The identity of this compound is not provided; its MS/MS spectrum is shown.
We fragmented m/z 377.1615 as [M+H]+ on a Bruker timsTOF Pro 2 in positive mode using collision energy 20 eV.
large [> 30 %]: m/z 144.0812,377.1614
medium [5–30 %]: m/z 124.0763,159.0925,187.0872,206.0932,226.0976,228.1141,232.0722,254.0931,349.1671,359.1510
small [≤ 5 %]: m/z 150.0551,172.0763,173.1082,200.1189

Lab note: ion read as [M+H]+, so M = 377.1615 - 1.0073 = 376.1542 Da.
103 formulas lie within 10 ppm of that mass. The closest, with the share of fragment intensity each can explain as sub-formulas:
C14H20N10OS 0.0 ppm, 100%
C18H21FN4O4 -1.2 ppm, 100%
C21H20N4O3 +1.8 ppm, 100%
Result: C21H20N4O3 (+1.8 ppm, RDBE 14). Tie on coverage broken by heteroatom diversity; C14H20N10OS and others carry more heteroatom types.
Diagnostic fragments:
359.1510 C21H19N4O2+, loss of water (H2O)
349.1671 C20H21N4O2+, loss of carbon monoxide (CO)
206.0932 C10H12N3O2+, loss of C11H9NO
144.0812 C10H10N+, loss of C11H11N3O3
124.0763 C7H10NO+, loss of C14H11N3O2
Structural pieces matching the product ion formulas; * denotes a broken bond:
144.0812 *Cc1cn(C)c2ccccc12
124.0763 *Nc1ccccc1OC
In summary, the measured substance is COc1ccccc1NC(=O)Cc1noc(Cc2cn(C)c3ccccc23)n1, of composition C21H20N4O3.
